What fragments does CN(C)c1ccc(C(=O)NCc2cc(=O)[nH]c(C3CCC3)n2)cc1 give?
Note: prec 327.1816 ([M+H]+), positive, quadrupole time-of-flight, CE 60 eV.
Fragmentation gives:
77.0397 162 C6H5+
79.0555 105 C6H7+
80.0504 25
91.0549 158 C7H7+
92.0508 50 C6H6N+
92.0626 31
93.0707 46
103.0543 41 C8H7+
104.0501 121 C7H6N+
105.0577 253 C7H7N+
118.0659 62 C8H8N+
119.0725 38 C8H9N+
120.0816 303 C8H10N+
148.0764 999 C9H10NO+
CCS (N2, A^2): 184.6
